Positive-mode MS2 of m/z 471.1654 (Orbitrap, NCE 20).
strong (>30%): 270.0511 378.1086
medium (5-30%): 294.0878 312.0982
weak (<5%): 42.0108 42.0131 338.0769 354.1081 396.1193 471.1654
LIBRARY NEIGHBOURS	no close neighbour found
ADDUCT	[M+H]+
FORMULA	C26H22N4O5
FRAGMENTS	378.1086 C20H16N3O5+, 270.0511 C13H8N3O4+
SMILES	COc1ccc(C2CC(c3c(O)cc(C)oc3=O)=Nc3c(C(=O)Nc4ccccc4)cnn32)cc1
